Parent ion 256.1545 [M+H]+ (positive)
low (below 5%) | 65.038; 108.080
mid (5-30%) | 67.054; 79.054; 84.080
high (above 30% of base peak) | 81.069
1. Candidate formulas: C13H21NO4 (+0.6 ppm), C10H22FNO5 (-3.8 ppm), C8H22ClN5O2 (+4.0 ppm); 6 CHNOPSFCl formulas within 5 ppm
2. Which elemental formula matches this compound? C13H21NO4
3. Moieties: carboxylic acid, amide, alcohol
4. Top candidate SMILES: O=C(O)C1CCCC(C(=O)NCC2(CO)CC2)C1
5. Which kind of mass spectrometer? Orbitrap ID-X
6. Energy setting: 60% (normalized)
